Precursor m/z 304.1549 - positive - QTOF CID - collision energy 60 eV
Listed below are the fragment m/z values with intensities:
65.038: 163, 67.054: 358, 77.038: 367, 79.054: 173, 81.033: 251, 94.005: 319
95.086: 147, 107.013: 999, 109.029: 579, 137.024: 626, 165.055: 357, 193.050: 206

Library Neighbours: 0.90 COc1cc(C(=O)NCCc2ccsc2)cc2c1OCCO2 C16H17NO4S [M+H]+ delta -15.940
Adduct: [M+H]+
Neutral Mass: 303.1471
Candidate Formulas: C17H21NO4 (+1.9 ppm), C10H18F5N5 (-2.0 ppm), C11H23F2NO6 (-5.7 ppm), C15H18FN5O (-6.3 ppm); 23 CHNOPSFCl formulas within 10 ppm
Formula: C17H21NO4
Precursor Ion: C17H22NO4+
Rdbe: 8
Groups: amide, methoxy, benzene ring
Smiles: COc1cc(C(=O)NC(C2CC2)C2CC2)cc2c1OCCO2
Name: N-(dicyclopropylmethyl)-8-methoxy-2,3-dihydro-1,4-benzodioxine-6-carboxamide
